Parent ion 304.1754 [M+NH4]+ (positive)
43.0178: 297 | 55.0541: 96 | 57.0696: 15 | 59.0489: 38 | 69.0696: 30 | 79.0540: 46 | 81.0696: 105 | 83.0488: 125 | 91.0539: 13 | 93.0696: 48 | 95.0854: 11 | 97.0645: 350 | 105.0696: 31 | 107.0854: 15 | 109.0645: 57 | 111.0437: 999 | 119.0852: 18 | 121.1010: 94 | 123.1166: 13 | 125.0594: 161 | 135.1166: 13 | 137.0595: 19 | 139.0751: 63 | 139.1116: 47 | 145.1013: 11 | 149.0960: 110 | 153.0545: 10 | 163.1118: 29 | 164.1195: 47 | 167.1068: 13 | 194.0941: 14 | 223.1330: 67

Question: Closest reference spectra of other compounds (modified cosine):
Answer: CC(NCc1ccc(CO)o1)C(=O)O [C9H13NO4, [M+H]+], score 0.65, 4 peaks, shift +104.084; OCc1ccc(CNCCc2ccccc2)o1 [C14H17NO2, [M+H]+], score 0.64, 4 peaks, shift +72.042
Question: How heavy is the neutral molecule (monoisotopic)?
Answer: 286.1416
Question: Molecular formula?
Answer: C14H22O6
Question: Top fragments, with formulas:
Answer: 149.0960 C10H13O+; 125.0594 C7H9O2+; 111.0437 C6H7O2+; 97.0645 C6H9O+; 83.0488 C5H7O+; 81.0696 C6H9+; 55.0541 C4H7+; 43.0178 C2H3O+
Question: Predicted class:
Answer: Lipids and lipid-like molecules > Fatty Acyls > Fatty alcohols
Question: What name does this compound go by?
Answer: methyl 2-ethyl-4-[(3R,4R,5S)-5-hydroxy-4,5-dimethyl-2-oxooxolan-3-yl]-2-methyl-3-oxobutanoate
Question: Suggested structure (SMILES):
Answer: C(=O)(CC1C(=O)OC(C)(O)C1C)C(C)(CC)C(=O)OC
Question: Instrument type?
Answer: Orbitrap ID-X
Question: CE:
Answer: 60% (normalized)
